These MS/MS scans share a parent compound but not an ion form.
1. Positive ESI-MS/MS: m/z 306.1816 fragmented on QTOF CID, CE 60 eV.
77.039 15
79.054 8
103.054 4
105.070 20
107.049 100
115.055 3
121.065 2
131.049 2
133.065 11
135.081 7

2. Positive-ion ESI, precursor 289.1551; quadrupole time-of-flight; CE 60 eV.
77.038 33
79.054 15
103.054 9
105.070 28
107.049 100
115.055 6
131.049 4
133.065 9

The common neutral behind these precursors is 305.1743 from 306.1816 as [M+H]+, 305.1744 from 289.1551 as [M+H-NH3]+.
1. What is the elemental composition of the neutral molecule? C16H23N3O3
2. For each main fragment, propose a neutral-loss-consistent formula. from the [M+H]+ precursor, 133.065 C9H9O+, 107.049 C7H7O+, 105.070 C8H9+, 79.054 C6H7+, 77.039 C6H5+
3. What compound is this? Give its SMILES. CCOc1ccc(CC(CNC(=O)NC2CC2)C(N)=O)cc1
4. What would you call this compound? 3-[(cyclopropylcarbamoyl)amino]-2-[(4-ethoxyphenyl)methyl]propanamide
